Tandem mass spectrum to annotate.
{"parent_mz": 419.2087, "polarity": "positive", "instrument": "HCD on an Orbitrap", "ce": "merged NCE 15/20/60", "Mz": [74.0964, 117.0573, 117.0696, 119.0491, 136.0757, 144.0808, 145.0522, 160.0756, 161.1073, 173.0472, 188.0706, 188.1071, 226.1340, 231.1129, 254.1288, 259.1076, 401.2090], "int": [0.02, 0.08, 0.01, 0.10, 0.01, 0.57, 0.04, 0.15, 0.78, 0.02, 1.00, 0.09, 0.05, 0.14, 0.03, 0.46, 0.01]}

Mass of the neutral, [M+H]+ basis: 419.2087 - 1.0073 = 418.2014 Da
Of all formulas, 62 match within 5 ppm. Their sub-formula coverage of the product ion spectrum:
C21H27FN4O4 -0.5 ppm, 100%
C22H31N2O4P -1.7 ppm, 97%
C23H31ClN2O3 -2.1 ppm, 97%
C24H26N4O3 +2.2 ppm, 100%
C14H24F2N10O3 +3.2 ppm, 86%
Coverage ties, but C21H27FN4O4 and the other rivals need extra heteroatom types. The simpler C24H26N4O3 is right (+2.2 ppm; RDBE 14).
Top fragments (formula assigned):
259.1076 C14H15N2O3+, loss of C10H12N2
231.1129 C13H15N2O2+, loss of C11H12N2O
226.1340 C14H16N3+, loss of C10H11NO3
188.0706 C11H10NO2+, loss of C13H17N3O
161.1073 C10H13N2+, loss of C14H14N2O3
160.0756 C10H10NO+, loss of C14H17N3O2
145.0522 C9H7NO+, loss of C15H20N3O2
144.0808 C10H10N+, loss of C14H17N3O3
117.0573 C8H7N+, loss of C16H20N3O3
Candidate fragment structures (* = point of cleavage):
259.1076 *C(=O)C(C)NC(=O)c1cc2cc(OC)ccc2n1C
231.1129 *C(C)NC(=O)c1cc2cc(OC)ccc2n1C
188.0706 *C(=O)c1cc2cc(OC)ccc2n1C
161.1073 *NCCc1c[nH]c2ccccc12
Verdict: COc1ccc2c(c1)cc(C(=O)NC(C)C(=O)NCCc1c[nH]c3ccccc13)n2C (formula C24H26N4O3).
